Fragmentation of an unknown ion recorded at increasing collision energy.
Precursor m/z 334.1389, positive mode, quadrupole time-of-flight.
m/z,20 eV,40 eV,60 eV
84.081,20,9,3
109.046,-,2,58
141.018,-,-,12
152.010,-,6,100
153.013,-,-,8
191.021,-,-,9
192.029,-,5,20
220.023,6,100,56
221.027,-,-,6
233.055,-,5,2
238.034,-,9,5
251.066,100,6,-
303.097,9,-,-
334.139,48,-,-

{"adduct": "[M+H]+", "fragments": "251.066 C12H12FN2OS+, 220.023 C11H7FNOS+, 192.029 C10H7FNS+, 109.046 C7H6F+, 84.081 C5H10N+", "formula": "C17H20FN3OS", "smiles": "CNC1CCN(C(=O)c2csc(Cc3ccccc3F)n2)CC1"}
